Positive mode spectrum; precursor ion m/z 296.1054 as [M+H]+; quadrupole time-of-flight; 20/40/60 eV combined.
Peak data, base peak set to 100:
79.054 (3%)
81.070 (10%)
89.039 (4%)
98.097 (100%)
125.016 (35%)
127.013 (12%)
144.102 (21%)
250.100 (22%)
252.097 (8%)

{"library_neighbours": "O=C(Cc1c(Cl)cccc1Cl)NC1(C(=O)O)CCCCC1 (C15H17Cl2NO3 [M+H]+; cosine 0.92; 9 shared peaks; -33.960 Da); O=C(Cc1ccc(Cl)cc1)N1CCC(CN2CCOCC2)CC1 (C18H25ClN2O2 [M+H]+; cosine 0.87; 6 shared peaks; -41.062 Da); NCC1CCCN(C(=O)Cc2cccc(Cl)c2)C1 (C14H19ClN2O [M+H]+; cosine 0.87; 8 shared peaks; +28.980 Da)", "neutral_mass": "295.0975", "candidate_formulas": "C10H15F2N3O5 (+0.5 ppm), C15H18ClNO3 (+2.0 ppm), C11H19F2N3S2 (-2.4 ppm), C11H11F2N7O (-4.0 ppm); 35 CHNOPSFCl formulas within 10 ppm", "formula": "C15H18ClNO3", "fragments": "250.100 C14H17ClNO+, 144.102 C7H14NO2+, 125.016 C7H6Cl+, 98.097 C6H12N+, 81.070 C6H9+", "neutral_losses": "CH2O2 (formic acid (or H2O + CO)) to 250.100", "smiles": "O=C(Cc1ccc(Cl)cc1)NC1(C(=O)O)CCCCC1"}
